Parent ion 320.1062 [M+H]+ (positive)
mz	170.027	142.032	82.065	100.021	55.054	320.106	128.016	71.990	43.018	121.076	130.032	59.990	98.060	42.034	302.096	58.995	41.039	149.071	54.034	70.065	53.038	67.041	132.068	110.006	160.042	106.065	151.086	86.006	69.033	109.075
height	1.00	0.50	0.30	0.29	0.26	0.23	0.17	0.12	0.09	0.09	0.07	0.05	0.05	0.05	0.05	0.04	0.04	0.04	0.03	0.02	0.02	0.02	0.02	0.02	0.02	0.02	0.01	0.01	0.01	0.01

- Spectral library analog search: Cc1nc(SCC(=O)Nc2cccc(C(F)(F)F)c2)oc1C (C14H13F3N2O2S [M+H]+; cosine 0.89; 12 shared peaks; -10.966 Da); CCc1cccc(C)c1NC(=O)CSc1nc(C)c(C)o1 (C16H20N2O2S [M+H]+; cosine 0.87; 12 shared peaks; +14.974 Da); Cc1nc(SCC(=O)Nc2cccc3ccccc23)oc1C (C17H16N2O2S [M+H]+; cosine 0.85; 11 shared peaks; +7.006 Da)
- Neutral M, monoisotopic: 319.0991
- Candidate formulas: C15H17N3O3S (-0.4 ppm), C7H19ClFN7O2S (-1.3 ppm), C10H12F3N7O2 (-4.8 ppm); 30 CHNOPSFCl formulas within 5 ppm
- Which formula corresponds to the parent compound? C15H17N3O3S
- Record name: N-[4-(acetylamino)phenyl]-2-[(4,5-dimethyl-1,3-oxazol-2-yl)sulfanyl]acetamide
- Compound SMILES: CC(=O)Nc1ccc(NC(=O)CSc2nc(C)c(C)o2)cc1
- Instrument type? Orbitrap ID-X, MSn scans merged into one pseudo-MS2
- Collision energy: stepped or merged NCE 20/30/40/60
